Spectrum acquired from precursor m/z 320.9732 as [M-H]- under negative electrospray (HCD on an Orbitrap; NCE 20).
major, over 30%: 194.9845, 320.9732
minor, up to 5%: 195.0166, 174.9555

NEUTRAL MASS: 321.9815
CANDIDATE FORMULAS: C11H3FN4O5S (-1.1 ppm), C13H7ClN2O4S (-3.2 ppm), C13H13Cl2FS2 (-4.7 ppm); 46 CHNOPSFCl formulas within 5 ppm
FORMULA: C13H7ClN2O4S
PRECURSOR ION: C13H6ClN2O4S-
GROUPS: amide, benzene ring, thiazole, aryl chloride
SMILES: c1csc(NC(=O)c2c(O)c3cc(Cl)ccc3oc2=O)n1
